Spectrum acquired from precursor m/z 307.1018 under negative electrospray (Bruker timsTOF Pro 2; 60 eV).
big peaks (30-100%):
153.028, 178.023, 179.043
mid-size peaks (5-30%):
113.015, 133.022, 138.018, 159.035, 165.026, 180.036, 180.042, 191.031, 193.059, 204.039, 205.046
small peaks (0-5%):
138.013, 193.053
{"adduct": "[M-H]-", "formula": "C14H14F2N4O2", "smiles": "COC(=O)N1CCC(Nc2ncnc3cc(F)c(F)cc23)C1", "name": "methyl 3-[(6,7-difluoroquinazolin-4-yl)amino]pyrrolidine-1-carboxylate"}
